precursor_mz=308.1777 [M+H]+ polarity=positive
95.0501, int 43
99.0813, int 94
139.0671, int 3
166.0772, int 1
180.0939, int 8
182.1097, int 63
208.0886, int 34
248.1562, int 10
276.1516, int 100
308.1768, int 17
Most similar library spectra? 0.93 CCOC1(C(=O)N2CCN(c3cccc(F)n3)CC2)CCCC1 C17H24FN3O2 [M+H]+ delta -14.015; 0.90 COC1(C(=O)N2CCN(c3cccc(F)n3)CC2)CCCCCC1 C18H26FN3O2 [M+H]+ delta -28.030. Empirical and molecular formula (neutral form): C16H22FN3O2. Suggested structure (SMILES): COC1(C(=O)N2CCN(c3cccc(F)n3)CC2)CCCC1. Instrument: Bruker timsTOF Pro 2. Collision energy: 20 eV. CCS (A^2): 170.5.
